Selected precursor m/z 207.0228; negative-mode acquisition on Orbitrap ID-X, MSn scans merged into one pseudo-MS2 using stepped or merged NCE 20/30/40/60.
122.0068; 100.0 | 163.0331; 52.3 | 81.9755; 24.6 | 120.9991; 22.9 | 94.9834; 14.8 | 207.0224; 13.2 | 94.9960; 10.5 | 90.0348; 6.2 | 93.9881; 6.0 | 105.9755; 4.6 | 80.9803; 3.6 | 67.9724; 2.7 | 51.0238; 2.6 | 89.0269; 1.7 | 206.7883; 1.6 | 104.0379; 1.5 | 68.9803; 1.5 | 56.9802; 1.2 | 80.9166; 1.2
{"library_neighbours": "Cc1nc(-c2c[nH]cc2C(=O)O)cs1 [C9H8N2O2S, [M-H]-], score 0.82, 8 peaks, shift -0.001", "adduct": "[M-H]-", "formula": "C9H8N2O2S", "precursor_ion": "C9H7N2O2S-", "fragments": "163.0331 C8H7N2S-; 81.9755 C3NS-; 80.9803 C4HS-", "groups": "carboxylic acid; thiazole", "smiles": "Cc1nc(-c2c[nH]c(C(=O)O)c2)cs1"}
